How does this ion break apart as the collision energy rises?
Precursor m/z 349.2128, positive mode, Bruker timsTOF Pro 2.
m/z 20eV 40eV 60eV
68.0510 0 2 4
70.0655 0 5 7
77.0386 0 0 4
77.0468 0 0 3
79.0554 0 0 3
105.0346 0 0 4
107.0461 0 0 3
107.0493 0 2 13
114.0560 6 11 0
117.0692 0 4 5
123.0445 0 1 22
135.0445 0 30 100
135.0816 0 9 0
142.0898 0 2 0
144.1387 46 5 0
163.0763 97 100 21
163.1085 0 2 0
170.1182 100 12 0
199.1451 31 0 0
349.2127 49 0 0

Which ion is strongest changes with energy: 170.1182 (C9H16NO2+) at the low end, 135.0445 (C8H7O2+) at the high end.
{"adduct": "[M+H]+", "fragments": "199.1451 C10H19N2O2+, 170.1182 C9H16NO2+, 163.0763 C10H11O2+, 144.1387 C8H18NO+, 135.0445 C8H7O2+, 123.0445 C7H7O2+, 114.0560 C5H8NO2+, 107.0493 C7H7O+", "formula": "C19H28N2O4", "smiles": "CC(C)COC1CCN(C(=O)NCc2ccc3c(c2)OCCCO3)C1"}
